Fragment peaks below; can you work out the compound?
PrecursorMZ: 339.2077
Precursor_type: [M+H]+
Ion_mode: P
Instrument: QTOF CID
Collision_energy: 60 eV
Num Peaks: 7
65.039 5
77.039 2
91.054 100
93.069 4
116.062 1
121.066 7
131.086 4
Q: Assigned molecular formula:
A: C21H26N2O2
Q: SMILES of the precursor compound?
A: CN(CC(=O)NC1CCCc2ccccc21)Cc1ccccc1OC
